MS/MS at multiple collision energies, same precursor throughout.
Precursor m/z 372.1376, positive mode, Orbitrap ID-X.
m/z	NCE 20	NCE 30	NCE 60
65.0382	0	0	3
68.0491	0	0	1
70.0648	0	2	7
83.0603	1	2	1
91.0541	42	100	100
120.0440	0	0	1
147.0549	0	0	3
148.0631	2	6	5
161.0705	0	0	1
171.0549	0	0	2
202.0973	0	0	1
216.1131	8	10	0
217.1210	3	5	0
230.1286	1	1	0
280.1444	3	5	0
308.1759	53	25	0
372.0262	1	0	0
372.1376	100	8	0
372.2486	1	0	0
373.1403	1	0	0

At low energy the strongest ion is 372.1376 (C19H22N3O3S+), but at high energy 91.0541 (C7H7+) outgrows it.
Adduct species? [M+H]+
Main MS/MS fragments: 216.1131 C12H14N3O+, 91.0541 C7H7+
Formula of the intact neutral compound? C19H21N3O3S
What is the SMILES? CN(C1CCN(c2nc3ccccc3o2)C1)S(=O)(=O)Cc1ccccc1
